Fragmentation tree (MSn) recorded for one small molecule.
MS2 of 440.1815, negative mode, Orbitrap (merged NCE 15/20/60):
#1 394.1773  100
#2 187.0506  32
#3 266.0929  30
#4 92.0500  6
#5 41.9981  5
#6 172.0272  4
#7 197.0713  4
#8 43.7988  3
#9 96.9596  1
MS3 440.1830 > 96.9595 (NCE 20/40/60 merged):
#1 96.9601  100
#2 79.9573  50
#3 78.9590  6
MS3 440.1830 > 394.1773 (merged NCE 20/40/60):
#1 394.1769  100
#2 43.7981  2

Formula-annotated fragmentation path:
C23H26N3O6- -(CH2O2)-> C22H24N3O4-
adduct	[M+HCOO]-
formula	C22H25N3O4
smiles	CCOC1CC(NC(=O)c2cccc(NC(=O)c3cccnc3)c2)C12CCCO2
